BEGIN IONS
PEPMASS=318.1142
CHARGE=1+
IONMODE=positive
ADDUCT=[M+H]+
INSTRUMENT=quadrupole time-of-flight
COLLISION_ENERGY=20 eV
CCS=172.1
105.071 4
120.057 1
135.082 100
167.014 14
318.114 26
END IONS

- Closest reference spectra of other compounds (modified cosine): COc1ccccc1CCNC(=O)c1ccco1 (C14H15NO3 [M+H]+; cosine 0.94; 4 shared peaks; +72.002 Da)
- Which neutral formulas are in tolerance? C14H17F2NO5 (-1.8 ppm), C17H16FNO4 (+1.9 ppm), C12H17ClFN5O2 (+4.6 ppm), C10H19N7OS2 (-7.3 ppm), C15H24ClNS2 (+9.6 ppm); 53 CHNOPSFCl formulas within 10 ppm
- What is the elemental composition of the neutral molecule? C17H16FNO4
- functional_groups: carboxylic acid, amide, methoxy, benzene ring, aryl fluoride
- Any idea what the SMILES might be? c1(C(=O)NCCc2ccccc2OC)ccc(C(=O)O)cc1F
- Structure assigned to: 3-fluoro-4-{[2-(2-methoxyphenyl)ethyl]carbamoyl}benzoic acid
